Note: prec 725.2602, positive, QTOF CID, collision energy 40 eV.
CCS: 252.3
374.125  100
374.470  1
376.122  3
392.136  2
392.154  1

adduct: [2M+Na]+
formula: C17H22ClN3O3
